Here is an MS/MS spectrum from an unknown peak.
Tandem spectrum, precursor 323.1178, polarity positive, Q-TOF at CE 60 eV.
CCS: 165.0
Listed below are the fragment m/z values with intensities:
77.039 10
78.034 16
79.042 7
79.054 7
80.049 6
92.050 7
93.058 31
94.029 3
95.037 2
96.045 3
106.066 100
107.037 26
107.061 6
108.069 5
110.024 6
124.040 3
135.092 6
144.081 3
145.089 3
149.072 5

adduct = [M+H]+
formula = C14H18N4O3S
smiles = C(=O)(NCCc1cccnc1)c1cc(S(=O)(=O)NC)cn1C
